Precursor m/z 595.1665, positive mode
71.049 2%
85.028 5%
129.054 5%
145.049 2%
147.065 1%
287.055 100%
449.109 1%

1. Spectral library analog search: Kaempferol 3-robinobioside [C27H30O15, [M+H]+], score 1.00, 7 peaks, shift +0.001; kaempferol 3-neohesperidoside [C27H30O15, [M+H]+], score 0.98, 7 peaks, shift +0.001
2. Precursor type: [M+H]+
3. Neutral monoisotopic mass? 594.1585
4. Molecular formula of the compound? C27H30O15
5. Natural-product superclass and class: Shikimates and Phenylpropanoids; Flavonoids
6. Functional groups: phenol, alcohol, glycoside, benzene ring
7. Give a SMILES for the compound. CC1OC(OC2C(Oc3cc(O)c4c(=O)c(O)c(-c5ccc(O)cc5)oc4c3)OC(CO)C(O)C2O)C(O)C(O)C1O
8. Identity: kaempferol-7-O-hexosyl(1-2)deoxyhexoside
9. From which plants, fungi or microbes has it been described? Camellia sinensis
10. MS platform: Orbitrap ID-X
11. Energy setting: NCE 20
